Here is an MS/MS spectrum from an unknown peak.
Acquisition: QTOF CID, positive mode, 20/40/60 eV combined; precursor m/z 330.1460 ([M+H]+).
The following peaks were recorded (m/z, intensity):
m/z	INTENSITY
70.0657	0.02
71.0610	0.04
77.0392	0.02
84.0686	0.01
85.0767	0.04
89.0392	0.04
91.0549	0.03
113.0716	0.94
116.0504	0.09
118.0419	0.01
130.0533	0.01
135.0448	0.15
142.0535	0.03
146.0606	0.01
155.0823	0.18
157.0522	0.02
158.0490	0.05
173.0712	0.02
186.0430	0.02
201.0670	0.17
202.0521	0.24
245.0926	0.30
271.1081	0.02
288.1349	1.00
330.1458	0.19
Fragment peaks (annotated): 288.1349 C15H18N3O3+, 245.0926 C13H13N2O3+, 202.0521 C11H8NO3+, 201.0670 C11H9N2O2+, 158.0490 C9H6N2O+, 155.0823 C7H11N2O2+, 116.0504 C8H6N+, 113.0716 C5H9N2O+
Give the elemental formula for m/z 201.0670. C11H9N2O2+
Formula: C17H19N3O4
Total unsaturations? 10
Assigned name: 1-{4-[5-(2-methoxyphenyl)-1,2-oxazole-3-carbonyl]piperazin-1-yl}ethan-1-one
Please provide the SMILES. COc1ccccc1-c1cc(C(=O)N2CCN(C(C)=O)CC2)no1
